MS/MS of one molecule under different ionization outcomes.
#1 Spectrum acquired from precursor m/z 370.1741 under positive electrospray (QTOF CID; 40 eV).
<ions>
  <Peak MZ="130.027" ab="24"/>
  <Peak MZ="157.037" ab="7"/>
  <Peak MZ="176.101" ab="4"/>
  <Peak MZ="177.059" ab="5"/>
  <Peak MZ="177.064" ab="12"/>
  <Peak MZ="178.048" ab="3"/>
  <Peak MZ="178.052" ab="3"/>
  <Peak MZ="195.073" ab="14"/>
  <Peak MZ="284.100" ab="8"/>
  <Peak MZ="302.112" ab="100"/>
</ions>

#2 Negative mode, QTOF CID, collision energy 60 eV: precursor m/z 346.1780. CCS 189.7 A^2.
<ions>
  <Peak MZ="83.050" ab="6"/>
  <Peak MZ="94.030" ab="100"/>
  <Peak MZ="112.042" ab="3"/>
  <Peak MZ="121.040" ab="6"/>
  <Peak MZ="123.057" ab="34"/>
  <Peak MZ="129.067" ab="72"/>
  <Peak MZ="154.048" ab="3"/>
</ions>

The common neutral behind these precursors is 347.1849 from 370.1741 as [M+Na]+; 347.1853 from 346.1780 as [M-H]-.
1. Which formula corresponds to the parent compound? C18H25N3O4
2. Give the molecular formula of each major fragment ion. from the [M-H]- precursor, 129.067 C5H9N2O2-, 123.057 C6H7N2O-, 121.040 C6H5N2O-, 94.030 C5H4NO-, 83.050 C5H7O-
3. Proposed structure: CC(=O)N1CCOCC1C(=O)NCc1cccnc1OC1CCCC1
